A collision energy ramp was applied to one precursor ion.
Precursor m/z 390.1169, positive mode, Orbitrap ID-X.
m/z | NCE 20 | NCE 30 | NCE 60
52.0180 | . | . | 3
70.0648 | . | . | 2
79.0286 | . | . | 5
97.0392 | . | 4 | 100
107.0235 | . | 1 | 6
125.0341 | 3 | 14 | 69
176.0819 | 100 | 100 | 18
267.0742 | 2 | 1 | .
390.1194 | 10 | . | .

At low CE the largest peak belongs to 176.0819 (C9H10N3O+); by high CE, 97.0392 (C4H5N2O+) is largest.
Adduct: [M+H]+
Fragments: 176.0819 C9H10N3O+; 97.0392 C4H5N2O+
Formula: C18H14F3N5O2
Smiles: O=C(c1cnccn1)N1CCCC1c1nc(-c2cccc(C(F)(F)F)c2)no1
Name: 2-(2-{3-[3-(TRIFLUOROMETHYL)PHENYL]-1,2,4-OXADIAZOL-5-YL}PYRROLIDINE-1-CARBONYL)PYRAZINE
